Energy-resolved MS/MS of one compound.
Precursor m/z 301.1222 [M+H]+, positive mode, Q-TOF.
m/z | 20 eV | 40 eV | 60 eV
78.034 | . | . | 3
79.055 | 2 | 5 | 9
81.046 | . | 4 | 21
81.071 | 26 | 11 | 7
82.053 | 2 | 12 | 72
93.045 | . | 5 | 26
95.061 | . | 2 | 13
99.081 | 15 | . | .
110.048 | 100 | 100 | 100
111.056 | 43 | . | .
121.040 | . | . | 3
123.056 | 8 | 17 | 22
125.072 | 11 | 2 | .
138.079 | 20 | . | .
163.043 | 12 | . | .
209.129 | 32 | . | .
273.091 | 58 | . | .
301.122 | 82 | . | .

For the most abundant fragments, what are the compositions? 273.091 C11H17N2O4S+; 163.043 C6H11O3S+; 138.079 C7H10N2O+; 125.072 C6H9N2O+; 123.056 C6H7N2O+; 111.056 C5H7N2O+; 110.048 C5H6N2O+; 99.081 C6H11O+
State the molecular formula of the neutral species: C13H20N2O4S
Structure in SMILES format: CCOc1ncccc1NS(=O)(=O)CC1CCCCO1
Compound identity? N-(2-ethoxypyridin-3-yl)-1-(oxan-2-yl)methanesulfonamide
